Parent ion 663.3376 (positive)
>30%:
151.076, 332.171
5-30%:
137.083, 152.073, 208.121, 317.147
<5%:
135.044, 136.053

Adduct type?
[2M+H]+
Suggest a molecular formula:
C16H21N5O3
What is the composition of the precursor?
C32H43N10O6+
Structure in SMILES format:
COc1cccc(CNC(=O)C2Cn3c(C)nnc3CN2)c1OC
MS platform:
Bruker timsTOF Pro 2
CE:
60 eV
CCS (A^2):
244.6
